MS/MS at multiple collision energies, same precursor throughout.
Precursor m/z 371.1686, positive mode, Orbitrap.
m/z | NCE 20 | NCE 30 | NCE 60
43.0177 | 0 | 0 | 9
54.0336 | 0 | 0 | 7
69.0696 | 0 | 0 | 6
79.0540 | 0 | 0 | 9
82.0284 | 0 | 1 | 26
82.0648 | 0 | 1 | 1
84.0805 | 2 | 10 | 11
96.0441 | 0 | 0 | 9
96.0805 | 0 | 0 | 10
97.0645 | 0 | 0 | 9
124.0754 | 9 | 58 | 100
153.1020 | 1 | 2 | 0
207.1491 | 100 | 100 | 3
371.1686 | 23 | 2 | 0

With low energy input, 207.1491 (C12H19N2O+) is the prominent product ion; with high energy input, 124.0754 (C7H10NO+) is.
Adduct: [M+H]+
Formula: C17H21F3N4O2
Smiles: CC(C)c1ocnc1CN1CCC(Oc2nccc(C(F)(F)F)n2)CC1
